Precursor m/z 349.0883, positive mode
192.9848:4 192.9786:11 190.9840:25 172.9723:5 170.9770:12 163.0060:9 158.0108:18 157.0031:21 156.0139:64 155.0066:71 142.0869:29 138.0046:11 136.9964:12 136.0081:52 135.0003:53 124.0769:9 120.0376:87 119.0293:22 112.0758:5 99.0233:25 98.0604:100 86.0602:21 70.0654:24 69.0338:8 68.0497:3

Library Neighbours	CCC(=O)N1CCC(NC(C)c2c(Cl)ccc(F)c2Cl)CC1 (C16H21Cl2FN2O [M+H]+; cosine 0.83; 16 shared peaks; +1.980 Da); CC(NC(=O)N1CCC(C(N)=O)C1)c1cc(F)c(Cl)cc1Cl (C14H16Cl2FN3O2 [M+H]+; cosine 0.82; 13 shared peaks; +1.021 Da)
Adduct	[M+H]+
Formula	C15H19Cl2FN2O2
Smiles	CC(NCC(O)CN1CCCC1=O)c1cc(F)c(Cl)cc1Cl
Instrument	Bruker timsTOF Pro 2
Collision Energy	60 eV
Ccs	176.0
